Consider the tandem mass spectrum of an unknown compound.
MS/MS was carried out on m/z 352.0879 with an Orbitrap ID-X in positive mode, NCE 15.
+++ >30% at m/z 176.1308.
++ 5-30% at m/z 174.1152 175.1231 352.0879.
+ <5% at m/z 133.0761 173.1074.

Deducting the [M+H]+ adduct from the precursor gives 352.0879 - 1.0073 = 351.0806 Da.
52 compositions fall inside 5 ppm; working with C16H18ClN3O2S (-0.6 ppm; RDBE 9).
Main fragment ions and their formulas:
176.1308 C11H16N2+, loss of C5H3ClNO2S
175.1231 C11H15N2+, loss of C5H4ClNO2S
174.1152 C11H14N2+, loss of C5H5ClNO2S
Interpreted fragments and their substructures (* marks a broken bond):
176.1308 *N1CC(C)CN(C)c2ccccc21
175.1231 *N1CC(C)CN(C)c2ccccc21
174.1152 *N1CC(C)CN(C)c2ccccc21
Output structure CC1CN(C)c2ccccc2N(S(=O)(=O)c2cncc(Cl)c2)C1, formula C16H18ClN3O2S.
Without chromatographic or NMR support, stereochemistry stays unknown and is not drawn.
